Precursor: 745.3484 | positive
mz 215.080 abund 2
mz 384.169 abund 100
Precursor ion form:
[2M+Na]+
MolecularFormula:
C19H24FN3O3
What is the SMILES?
CCCOc1ccc(CNC(=O)N(C)Cc2ccc(OC)c(F)c2)cn1
Instrument:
Bruker timsTOF Pro 2
Energy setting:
40 eV
Collision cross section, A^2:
260.0
